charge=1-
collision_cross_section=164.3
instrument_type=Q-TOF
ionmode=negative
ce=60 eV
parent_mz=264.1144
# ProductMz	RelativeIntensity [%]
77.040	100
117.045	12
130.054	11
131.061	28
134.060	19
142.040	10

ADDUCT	[M-H]-
FORMULA	C16H15N3O
GROUPS	amide; benzene ring; imidazole
SMILES	CN(Cc1nc2ccccc2[nH]1)C(=O)c1ccccc1
